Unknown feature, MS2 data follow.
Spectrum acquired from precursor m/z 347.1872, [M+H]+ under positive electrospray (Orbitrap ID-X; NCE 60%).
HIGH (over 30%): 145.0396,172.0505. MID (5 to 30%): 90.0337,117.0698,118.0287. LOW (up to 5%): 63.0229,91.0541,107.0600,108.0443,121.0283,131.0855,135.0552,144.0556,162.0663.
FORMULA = C21H22N4O
GROUPS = amide; benzene ring; piperidine
SMILES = c1cc(-n2cncn2)ccc1C(=O)N1CCC(C)(c2ccccc2)CC1
